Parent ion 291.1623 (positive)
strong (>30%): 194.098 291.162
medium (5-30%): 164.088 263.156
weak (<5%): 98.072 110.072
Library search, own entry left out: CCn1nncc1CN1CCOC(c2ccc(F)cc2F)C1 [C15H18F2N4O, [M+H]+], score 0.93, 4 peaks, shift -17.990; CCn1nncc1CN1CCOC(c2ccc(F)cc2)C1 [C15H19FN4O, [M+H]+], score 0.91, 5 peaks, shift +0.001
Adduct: [M+H]+
What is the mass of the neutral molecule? 290.1543
Provide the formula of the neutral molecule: C15H19FN4O
Any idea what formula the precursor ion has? C15H20FN4O+
Fragment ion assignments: 194.098 C11H13FNO+; 164.088 C10H11FN+
Which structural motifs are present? tertiary amine, benzene ring, morpholine, aryl fluoride
Identify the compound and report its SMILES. CCn1nncc1CN1CCOC(c2cccc(F)c2)C1
Which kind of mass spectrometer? Bruker timsTOF Pro 2
Energy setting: 20 eV
CCS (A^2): 172.9
